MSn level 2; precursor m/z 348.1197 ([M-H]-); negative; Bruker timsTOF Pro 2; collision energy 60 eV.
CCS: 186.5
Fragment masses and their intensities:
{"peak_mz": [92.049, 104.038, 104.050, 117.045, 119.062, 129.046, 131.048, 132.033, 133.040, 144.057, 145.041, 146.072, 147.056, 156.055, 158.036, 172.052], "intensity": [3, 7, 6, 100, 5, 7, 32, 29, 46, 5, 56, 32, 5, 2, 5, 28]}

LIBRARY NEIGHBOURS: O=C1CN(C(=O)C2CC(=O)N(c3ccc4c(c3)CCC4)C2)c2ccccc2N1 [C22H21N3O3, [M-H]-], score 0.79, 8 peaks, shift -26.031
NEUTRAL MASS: 349.1287
CANDIDATE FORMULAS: C12H15F4N7O (-1.3 ppm), C8H22F2N7O2PS (+2.4 ppm), C17H15N7O2 (-5.0 ppm), C14H24FN3O2S2 (-6.9 ppm), C12H25ClFNO7 (-9.7 ppm); 75 CHNOPSFCl formulas within 10 ppm
FORMULA: C17H15N7O2
FRAGMENTS: 146.072 C8H8N3-; 145.041 C8H5N2O-; 133.040 C7H5N2O-; 131.048 C9H7O-; 117.045 C7H5N2-
SMILES: Cc1ccc(NC(=O)Cn2c(=O)[nH]c3ccccc32)cc1-n1cnnn1
